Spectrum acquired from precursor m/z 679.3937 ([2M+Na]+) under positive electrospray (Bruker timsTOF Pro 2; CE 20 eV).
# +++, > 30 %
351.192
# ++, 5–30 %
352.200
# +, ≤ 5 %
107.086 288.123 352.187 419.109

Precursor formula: C34H48N12NaO2+. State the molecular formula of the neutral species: C17H24N6O. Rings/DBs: 9. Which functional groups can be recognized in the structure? amide; pyrazole. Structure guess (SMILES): C1CN(C(=O)c2cc(CC(C)C)n[nH]2)CCCN1c1cccnn1.
